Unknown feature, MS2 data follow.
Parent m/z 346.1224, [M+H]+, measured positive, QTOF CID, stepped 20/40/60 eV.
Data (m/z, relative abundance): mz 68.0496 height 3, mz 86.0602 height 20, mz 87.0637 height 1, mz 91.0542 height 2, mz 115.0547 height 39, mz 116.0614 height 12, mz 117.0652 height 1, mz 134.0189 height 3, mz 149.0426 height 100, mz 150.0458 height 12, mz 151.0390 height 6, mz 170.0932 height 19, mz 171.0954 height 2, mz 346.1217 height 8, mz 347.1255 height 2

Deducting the [M+H]+ adduct from the precursor gives 346.1224 - 1.0073 = 345.1151 Da.
Formula: C17H19N3O3S, +1.2 ppm, RDBE 10 (one of 72 candidates at 10 ppm).
Can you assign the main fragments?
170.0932 C7H12N3O2+, loss of C10H8OS
149.0426 C9H9S+, loss of C8H11N3O3
115.0547 C9H7+, loss of C8H13N3O3S
86.0602 C4H8NO+, loss of C13H12N2O2S
68.0496 C4H6N+, loss of C13H14N2O3S
The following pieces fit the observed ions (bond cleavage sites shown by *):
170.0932 *N1CC(O)CC1c1nc(C)no1
149.0426 *C1SCCc2ccccc21
86.0602 *C1CC(O)CN1*
Structure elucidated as Cc1noc(C2CC(O)CN2C(=O)C2SCCc3ccccc32)n1; its formula is C17H19N3O3S.
